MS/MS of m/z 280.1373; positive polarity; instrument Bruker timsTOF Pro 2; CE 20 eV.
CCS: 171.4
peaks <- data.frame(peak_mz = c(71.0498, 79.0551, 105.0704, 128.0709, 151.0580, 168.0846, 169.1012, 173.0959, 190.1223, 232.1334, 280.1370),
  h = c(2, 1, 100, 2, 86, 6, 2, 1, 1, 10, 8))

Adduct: [M+H]+
Fragments: 232.1334 C14H18NO2+; 151.0580 C9H11S+; 105.0704 C8H9+
Formula: C15H21NO2S
Rdbe: 6
Smiles: CSCc1cccc(CNC(=O)CC2CCCO2)c1
